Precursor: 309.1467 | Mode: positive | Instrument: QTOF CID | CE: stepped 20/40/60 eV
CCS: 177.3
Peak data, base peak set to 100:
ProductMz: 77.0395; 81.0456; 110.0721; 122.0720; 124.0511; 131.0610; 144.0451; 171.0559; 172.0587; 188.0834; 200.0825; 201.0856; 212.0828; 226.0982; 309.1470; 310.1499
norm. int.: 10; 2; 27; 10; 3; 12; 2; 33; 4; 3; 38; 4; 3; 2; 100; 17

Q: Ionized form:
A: [M+H-H2O]+
Q: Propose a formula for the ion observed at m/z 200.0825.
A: C11H10N3O+
Q: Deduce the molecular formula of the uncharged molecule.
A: C16H18N6O2
Q: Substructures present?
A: amide; methoxy; benzene ring; pyrrolidine; pyrazole
Q: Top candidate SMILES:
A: COC1CN(C(=O)Cn2cc3ccccc3n2)CC1c1c[nH]nn1
